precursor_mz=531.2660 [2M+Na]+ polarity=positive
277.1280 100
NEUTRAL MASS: 254.1379
FORMULA: C11H18N4O3
INSTRUMENT: Bruker timsTOF Pro 2
COLLISION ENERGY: 40 eV
CCS: 224.8
